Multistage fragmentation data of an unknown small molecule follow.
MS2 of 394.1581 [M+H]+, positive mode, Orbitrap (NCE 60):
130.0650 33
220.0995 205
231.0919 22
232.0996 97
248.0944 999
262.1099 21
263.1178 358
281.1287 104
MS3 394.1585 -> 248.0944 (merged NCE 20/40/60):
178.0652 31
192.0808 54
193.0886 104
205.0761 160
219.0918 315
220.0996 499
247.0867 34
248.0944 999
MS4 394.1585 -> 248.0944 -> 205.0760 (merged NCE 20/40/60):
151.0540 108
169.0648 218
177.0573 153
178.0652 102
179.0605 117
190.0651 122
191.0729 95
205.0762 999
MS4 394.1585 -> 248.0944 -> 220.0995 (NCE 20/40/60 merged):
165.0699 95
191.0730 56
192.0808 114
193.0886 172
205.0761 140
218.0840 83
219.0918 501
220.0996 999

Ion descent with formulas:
C22H24N3O2S+ -(C6H12NOS)-> C16H12N2O+ -(C2H3O)-> C14H9N2+
C22H24N3O2S+ -(C6H12NOS)-> C16H12N2O+ -(CO)-> C15H12N2+
formula: C22H23N3O2S
smiles: Cc1ccc2nc(C(=O)N3CCSCC3)cc(Nc3cccc(OC)c3)c2c1
name: N-(3-METHOXYPHENYL)-6-METHYL-2-(THIOMORPHOLINE-4-CARBONYL)QUINOLIN-4-AMINE
